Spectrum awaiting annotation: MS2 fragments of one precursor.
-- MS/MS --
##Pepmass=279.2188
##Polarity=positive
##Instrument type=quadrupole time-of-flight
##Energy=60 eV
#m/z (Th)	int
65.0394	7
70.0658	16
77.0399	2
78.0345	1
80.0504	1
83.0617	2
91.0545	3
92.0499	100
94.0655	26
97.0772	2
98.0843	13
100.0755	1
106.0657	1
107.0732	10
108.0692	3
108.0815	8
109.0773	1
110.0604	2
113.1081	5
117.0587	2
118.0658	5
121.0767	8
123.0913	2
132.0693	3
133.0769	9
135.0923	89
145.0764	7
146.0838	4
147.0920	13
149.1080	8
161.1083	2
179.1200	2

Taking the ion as [M+H]+, the neutral mass is 279.2188 - 1.0073 = 278.2115 Da.
Considering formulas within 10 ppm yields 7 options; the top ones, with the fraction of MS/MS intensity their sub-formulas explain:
C12H27FN4O2 -1.0 ppm, 14%
C13H31N2O2P -2.8 ppm, 14%
C15H26N4O +3.1 ppm, 98%
C8H23FN10 +8.6 ppm, 25%
Only C15H26N4O explains m/z 179.1200, assigning it to C10H15N2O+; C8H23FN10 does not.
Formula C15H26N4O matches the most product ion signal (+3.1 ppm, 5 rings plus double bonds).
My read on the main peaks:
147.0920 C9H11N2+, loss of C6H16N2O
135.0923 C8H11N2+, loss of C7H16N2O
107.0732 C7H9N+, loss of C8H18N3O
98.0843 C5H10N2+, loss of C10H17N2O
94.0655 C6H8N+, loss of C9H19N3O
92.0499 C6H6N+, loss of C9H21N3O
70.0658 C4H8N+, loss of C11H19N3O
ID: Cc1cccc(N(C)CC(O)CN2CCN(C)CC2)n1  FORMULA: C15H26N4O
